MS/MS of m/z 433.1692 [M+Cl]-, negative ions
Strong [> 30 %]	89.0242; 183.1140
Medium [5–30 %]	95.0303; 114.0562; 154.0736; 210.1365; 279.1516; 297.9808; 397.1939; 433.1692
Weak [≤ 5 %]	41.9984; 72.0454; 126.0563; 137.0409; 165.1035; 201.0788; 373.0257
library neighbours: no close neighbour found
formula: C23H27FN2O3
fragments: 397.1939 C23H26FN2O3-; 279.1516 C15H20FN2O2-; 183.1140 C9H15N2O2-; 114.0562 C5H8NO2-; 95.0303 C6H4F-
neutral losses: ClH (hydrogen chloride) to 397.1939
smiles: CC(O)(CNC(=O)C1CCCN(C(=O)Cc2ccccc2)C1)c1ccc(F)cc1
instrument: Orbitrap ID-X, MSn scans merged into one pseudo-MS2
collision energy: NCE 20/30/40/60 merged
